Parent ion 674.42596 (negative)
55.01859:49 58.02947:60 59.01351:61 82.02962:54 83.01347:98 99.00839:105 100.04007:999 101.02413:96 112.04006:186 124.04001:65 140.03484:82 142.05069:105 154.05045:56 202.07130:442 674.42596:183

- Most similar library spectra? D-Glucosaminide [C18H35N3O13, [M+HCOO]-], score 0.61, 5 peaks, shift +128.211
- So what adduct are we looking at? [M-H]-
- Anyone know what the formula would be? C38H61NO9
- Major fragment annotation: 202.07130 C8H12NO5-; 112.04006 C5H6NO2-; 100.04007 C4H6NO2-
- List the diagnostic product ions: 59.01351 = acetate or sugar cross-ring ion
- Which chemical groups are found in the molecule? carboxylic acid; amide; alcohol; glycoside
- Please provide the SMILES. O=C(C)NC1C(OC2CCC3(C)C(CCC4(C)C3CC=C3C5CC(C)(C)CCC5(C(=O)O)C(O)CC34C)C2(C)C)OC(CO)C(O)C1O
- MS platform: Orbitrap ID-X
- Collision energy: stepped or merged NCE 20/45/60
